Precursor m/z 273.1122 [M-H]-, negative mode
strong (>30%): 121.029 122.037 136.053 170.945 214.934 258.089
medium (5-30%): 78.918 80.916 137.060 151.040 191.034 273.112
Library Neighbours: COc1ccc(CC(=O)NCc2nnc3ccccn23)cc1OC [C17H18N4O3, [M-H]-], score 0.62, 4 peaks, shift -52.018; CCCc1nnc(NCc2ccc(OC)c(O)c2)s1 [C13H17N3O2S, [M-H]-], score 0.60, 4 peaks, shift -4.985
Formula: C16H18O4
Precursor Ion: C16H17O4-
Neutral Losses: CH3 (a methyl radical) to 258.089
Np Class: Shikimates and Phenylpropanoids; Stilbenoids
Name: Gigantol
Smiles: COc1cc(O)cc(CCc2ccc(OC)c(O)c2)c1
Main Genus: Dendrobium
Instrument: Orbitrap ID-X
Collision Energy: NCE 30
